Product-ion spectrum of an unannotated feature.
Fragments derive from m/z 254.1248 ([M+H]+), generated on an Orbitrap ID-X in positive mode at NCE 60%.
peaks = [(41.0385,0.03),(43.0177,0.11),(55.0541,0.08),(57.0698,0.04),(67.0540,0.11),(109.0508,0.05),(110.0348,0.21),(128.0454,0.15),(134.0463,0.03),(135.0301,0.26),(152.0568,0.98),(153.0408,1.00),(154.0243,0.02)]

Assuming [M+H]+, subtracting the adduct gives 254.1248 - 1.0073 = 253.1175 Da for the neutral.
The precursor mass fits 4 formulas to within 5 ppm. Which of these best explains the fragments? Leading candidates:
C10H15N5O3 +0.1 ppm, 100%
C8H17F2N5S +1.0 ppm, 9%
C10H23NO2S2 +2.0 ppm, 82%
C7H16FN5O4 -4.4 ppm, 12%
Annotation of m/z 109.0508 as C4H5N4+ requires C10H15N5O3; C10H23NO2S2 cannot supply it.
best_formula=C10H15N5O3 ppm_error=+0.1 rdbe=6
Reading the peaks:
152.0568 C5H6N5O+, loss of C5H10O2; protonated guanine
135.0301 C5H3N4O+, loss of C5H13NO2
109.0508 C4H5N4+, loss of C6H11NO3
67.0540 C5H7+, loss of C5H9N5O3
57.0698 C4H9+, loss of C6H7N5O3; butyl cation
55.0541 C4H7+, loss of C6H9N5O3
43.0177 C2H3O+, loss of C8H13N5O2
Possible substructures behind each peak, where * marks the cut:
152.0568 *n1cnc2c(=O)nc(N)[nH]c21
135.0301 *c1nc(=O)c2ncn(*)c2[nH]1
Chemotaxonomic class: Imidazopyrimidines
Compound: Omaciclovir. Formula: C10H15N5O3. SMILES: Nc1nc(=O)c2ncn(CC(CO)CCO)c2[nH]1.
Stereo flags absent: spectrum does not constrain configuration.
